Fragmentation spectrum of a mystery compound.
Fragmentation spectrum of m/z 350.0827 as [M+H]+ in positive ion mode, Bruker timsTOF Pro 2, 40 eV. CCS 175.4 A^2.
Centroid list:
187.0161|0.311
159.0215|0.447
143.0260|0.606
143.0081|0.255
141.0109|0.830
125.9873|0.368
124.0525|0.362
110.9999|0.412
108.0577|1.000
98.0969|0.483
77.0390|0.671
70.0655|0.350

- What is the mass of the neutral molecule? 349.0751
- Proposed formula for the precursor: C14H21ClNO5S+
- Label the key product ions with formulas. 159.0215 C7H8ClO2+; 143.0260 C7H8ClO+; 141.0109 C7H6ClO+; 110.9999 C6H4Cl+; 98.0969 C6H12N+; 77.0390 C6H5+; 70.0655 C4H8N+
- Fragment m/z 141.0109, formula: C7H6ClO+
- Neutral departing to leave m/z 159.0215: C7H13NO3S
- Informative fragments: 77.0390 = phenyl
- Which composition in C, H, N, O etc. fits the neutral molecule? C14H20ClNO5S
- Rings/DBs: 5
- What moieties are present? methoxy, sulfonamide, benzene ring, morpholine, aryl chloride
- What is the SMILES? COc1cc(S(=O)(=O)N2CC(C)OC(C)C2)c(OC)cc1Cl
